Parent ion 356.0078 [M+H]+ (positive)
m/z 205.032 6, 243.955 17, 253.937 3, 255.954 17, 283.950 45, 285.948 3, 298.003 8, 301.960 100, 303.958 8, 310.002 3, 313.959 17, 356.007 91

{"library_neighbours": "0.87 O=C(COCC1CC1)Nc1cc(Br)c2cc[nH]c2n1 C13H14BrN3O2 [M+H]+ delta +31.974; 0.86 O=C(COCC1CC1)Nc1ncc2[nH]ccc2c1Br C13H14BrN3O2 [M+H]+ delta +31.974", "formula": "C13H14BrN3O2S", "precursor_ion": "C13H15BrN3O2S+", "smiles": "c1(-c2cc(NC(=O)COCC3CC3)[nH]n2)ccc(Br)s1", "instrument": "Bruker timsTOF Pro 2", "collision_energy": "20 eV", "ccs": "180.0"}
